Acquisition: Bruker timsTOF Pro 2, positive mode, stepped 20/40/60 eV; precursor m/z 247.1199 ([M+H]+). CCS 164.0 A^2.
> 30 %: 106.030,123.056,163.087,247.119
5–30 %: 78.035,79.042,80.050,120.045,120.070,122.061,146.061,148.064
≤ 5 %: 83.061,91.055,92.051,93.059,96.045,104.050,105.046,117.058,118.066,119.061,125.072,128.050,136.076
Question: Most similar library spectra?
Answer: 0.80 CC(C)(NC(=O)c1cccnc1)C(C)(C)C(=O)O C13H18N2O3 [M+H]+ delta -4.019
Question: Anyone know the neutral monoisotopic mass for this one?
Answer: 246.1117
Question: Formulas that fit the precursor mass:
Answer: C7H17F3N4S (+0.1 ppm), C12H14N4O2 (+3.9 ppm), C6H16F2N4O4 (-5.4 ppm), C9H18ClF3N2 (+6.3 ppm), C11H18O6 (+9.3 ppm); 12 CHNOPSFCl formulas within 10 ppm
Question: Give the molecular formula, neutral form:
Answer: C12H14N4O2
Question: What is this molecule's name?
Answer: N-[2-(5-methyl-1,2,4-oxadiazol-3-yl)propan-2-yl]pyridine-3-carboxamide
Question: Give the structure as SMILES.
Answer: C(=O)(NC(C)(C)c1noc(C)n1)c1cccnc1
